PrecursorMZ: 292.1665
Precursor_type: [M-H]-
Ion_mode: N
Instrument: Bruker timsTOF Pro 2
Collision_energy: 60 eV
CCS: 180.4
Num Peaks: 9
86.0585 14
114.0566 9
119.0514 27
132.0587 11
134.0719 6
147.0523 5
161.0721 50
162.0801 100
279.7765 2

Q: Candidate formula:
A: C15H23N3O3
Q: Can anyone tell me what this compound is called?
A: 2-{N-cyclopropyl-2-[(1,3,5-trimethyl-1H-pyrazol-4-yl)methyl]propanamido}acetic acid
Q: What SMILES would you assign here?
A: Cc1nn(C)c(C)c1CC(C)C(=O)N(CC(=O)O)C1CC1
